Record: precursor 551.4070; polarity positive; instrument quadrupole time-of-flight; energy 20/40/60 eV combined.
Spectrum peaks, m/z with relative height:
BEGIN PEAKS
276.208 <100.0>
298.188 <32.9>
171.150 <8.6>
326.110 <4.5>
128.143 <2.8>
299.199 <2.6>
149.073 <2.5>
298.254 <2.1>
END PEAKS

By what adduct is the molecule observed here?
[2M+H]+
Give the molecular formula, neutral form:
C16H25N3O
Rings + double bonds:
6
Enter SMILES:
CC1CCN(C(=O)NCCc2cccnc2)CC(C)C1
